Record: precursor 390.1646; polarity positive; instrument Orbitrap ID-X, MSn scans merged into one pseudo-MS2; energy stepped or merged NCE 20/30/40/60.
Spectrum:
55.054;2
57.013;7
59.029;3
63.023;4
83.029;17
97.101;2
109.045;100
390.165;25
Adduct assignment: [M+H]+. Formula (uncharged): C20H24FN3O2S. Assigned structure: O=C(Cc1cc(=O)nc(SCc2ccc(F)cc2)[nH]1)NCC1CCCCC1.
